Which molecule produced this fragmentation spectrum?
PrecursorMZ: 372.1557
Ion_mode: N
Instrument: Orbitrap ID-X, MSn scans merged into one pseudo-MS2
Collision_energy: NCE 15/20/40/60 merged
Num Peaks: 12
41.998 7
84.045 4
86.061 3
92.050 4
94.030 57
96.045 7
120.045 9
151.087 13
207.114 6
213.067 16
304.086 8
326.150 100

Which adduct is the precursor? [M+HCOO]-
Neutral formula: C18H21N3O3
Connectivity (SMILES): O=C(Nc1ccccc1)c1ccc(=O)n(CCN2CCOCC2)c1
Can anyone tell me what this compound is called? 1-[2-(MORPHOLIN-4-YL)ETHYL]-6-OXO-N-PHENYL-1,6-DIHYDROPYRIDINE-3-CARBOXAMIDE
